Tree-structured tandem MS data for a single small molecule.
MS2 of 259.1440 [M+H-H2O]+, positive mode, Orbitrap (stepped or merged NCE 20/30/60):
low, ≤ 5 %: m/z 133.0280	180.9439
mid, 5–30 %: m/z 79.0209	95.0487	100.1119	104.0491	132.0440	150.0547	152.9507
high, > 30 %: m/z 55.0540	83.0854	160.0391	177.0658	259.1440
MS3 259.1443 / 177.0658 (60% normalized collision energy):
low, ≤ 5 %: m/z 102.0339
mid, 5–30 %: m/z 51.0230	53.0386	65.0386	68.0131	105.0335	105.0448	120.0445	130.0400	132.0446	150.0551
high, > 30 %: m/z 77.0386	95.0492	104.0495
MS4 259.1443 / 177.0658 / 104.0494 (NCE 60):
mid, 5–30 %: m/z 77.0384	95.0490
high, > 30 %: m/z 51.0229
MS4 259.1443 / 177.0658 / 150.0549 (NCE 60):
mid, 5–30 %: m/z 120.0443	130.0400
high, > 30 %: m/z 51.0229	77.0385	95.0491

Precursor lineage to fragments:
C15H19N2O2+, minus C6H10 gives C9H9N2O2+, minus C2H3NO2 gives C7H6N+
C15H19N2O2+, minus C6H10 gives C9H9N2O2+, minus CHN gives C8H8NO2+
Formula	C15H20N2O3
Smiles	CC(C)(O)C(C)(C)NC(=O)Cc1noc2ccccc12
